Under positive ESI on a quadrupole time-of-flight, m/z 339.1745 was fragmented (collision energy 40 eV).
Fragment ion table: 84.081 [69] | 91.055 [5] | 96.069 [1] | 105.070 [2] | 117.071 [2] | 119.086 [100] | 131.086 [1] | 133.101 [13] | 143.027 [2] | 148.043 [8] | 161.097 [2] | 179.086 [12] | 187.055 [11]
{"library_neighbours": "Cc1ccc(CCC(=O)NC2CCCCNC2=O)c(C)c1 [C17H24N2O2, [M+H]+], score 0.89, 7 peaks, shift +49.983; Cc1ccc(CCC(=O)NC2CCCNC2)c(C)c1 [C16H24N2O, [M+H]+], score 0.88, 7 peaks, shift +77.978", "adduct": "[M+H]+", "formula": "C17H26N2O3S", "fragments": "133.101 C10H13+, 119.086 C9H11+, 84.081 C5H10N+", "smiles": "CNS(=O)(=O)C1CCCN(C(=O)CCc2ccc(C)cc2C)C1"}
